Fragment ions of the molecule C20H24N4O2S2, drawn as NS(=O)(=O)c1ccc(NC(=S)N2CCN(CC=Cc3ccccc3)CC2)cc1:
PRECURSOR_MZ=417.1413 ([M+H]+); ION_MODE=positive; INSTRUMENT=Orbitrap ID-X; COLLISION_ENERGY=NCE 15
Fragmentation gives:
117.0696 100
203.1545 83
417.1430 5
